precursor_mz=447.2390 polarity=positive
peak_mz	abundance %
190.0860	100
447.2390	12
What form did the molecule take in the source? [M+H]+. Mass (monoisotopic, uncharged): 446.2318. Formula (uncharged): C26H30N4O3. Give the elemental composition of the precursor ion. C26H31N4O3+. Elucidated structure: Cc1nc2ccccc2c(=O)n1CC1CCN(C(=O)c2ccc(N3CCOCC3)cc2)CC1. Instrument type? Orbitrap ID-X. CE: NCE 15%.
